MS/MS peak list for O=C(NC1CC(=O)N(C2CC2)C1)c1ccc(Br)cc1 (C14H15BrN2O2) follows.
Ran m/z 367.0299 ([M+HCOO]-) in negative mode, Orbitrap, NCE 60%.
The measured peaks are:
tall (>30%): 41.9980 [CNO-],44.9976,78.9182 [Br-],197.9549
short (<5%): 122.0605 [C7H8NO-],179.9445 [C7H3BrN-],321.0235 [C14H14BrN2O2-]
